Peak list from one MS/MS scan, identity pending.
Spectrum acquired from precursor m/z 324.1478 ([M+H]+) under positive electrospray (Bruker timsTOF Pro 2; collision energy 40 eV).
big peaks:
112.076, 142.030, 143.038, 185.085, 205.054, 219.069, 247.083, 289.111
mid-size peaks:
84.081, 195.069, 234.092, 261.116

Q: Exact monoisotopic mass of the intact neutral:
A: 323.1401
Q: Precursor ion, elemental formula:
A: C16H23ClN3O2+
Q: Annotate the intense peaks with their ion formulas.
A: 289.111 C16H18ClN2O+, 219.069 C12H12ClN2+, 142.030 C9H4NO+
Q: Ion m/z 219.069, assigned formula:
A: C12H12ClN2+
Q: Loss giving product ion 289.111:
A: H5NO
Q: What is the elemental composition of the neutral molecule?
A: C16H22ClN3O2
Q: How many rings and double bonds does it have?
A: 7
Q: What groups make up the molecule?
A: amide, lactam, aniline nitrogen, benzene ring, aryl chloride
Q: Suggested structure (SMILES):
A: N(C(=O)C1CCCCC(=O)N1)c1cc(Cl)ccc1NCCC
